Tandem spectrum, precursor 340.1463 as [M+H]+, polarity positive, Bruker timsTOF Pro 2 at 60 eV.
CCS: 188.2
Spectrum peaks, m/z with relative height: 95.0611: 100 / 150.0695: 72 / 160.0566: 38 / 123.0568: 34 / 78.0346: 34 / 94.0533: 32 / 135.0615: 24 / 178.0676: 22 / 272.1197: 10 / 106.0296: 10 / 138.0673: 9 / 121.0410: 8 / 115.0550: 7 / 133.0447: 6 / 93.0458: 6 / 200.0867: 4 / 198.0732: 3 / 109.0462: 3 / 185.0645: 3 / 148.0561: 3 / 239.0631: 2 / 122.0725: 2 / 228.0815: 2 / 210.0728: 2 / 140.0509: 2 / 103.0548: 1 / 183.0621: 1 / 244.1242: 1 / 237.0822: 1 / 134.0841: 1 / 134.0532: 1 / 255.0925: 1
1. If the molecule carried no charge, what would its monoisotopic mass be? 339.1383
2. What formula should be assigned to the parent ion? C19H19FN3O2+
3. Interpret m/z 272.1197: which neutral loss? C4H4O
4. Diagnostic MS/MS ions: 109.0462 = fluorobenzyl
5. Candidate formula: C19H18FN3O2
6. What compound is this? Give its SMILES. O=C(Nc1cc(C(=O)N2CCc3cc(F)ccc3C2)ccn1)C1CC1
